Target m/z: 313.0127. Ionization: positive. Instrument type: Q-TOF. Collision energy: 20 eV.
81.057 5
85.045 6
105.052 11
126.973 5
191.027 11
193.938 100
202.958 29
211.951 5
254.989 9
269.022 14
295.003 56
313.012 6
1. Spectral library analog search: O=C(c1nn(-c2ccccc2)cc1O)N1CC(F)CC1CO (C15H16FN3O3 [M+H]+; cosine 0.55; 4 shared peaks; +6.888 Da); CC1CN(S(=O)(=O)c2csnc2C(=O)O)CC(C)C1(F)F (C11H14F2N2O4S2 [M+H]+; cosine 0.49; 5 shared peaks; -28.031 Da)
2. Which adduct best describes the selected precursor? [M+H]+
3. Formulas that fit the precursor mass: C9H10F2N2O4S2 (+1.3 ppm), C10H13ClO7S (-5.2 ppm), C11H4F3N4O2P (+9.7 ppm); 100 CHNOPSFCl formulas within 10 ppm
4. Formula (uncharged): C9H10F2N2O4S2
5. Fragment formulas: 295.003 C9H9F2N2O3S2+; 269.022 C8H11F2N2O2S2+; 254.989 C9H7N2O3S2+; 202.958 C5H3N2O3S2+; 126.973 C4HNO2S+; 105.052 C5H7F2+; 85.045 C5H6F+; 81.057 C5H7N+
6. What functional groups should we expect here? carboxylic acid, sulfonamide, thiazole
7. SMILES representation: O=C(O)c1ncsc1S(=O)(=O)NCCC1CC1(F)F
